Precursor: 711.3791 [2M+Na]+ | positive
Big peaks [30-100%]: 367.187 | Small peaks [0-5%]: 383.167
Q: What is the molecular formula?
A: C17H24N6O2
Q: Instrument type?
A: Bruker timsTOF Pro 2
Q: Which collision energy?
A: 20 eV
Q: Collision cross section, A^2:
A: 254.1
